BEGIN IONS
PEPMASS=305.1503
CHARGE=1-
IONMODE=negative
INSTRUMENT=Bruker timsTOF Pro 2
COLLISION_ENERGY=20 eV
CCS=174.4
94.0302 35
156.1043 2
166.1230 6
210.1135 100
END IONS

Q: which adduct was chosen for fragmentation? [M-H]-. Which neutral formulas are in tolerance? C16H22N2O4 (-1.2 ppm), C11H23ClN6O2 (+1.6 ppm), C9H22N8O2S (-3.5 ppm), C17H18N6 (-5.6 ppm), C14H27O5P (-6.6 ppm); 25 CHNOPSFCl formulas within 10 ppm. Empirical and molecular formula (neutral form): C16H22N2O4. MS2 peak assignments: 210.1135 C11H16NO3-; 166.1230 C10H16NO-; 94.0302 C5H4NO-. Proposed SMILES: O=C(O)CCC1CCCCN1C(=O)CCn1ccccc1=O.
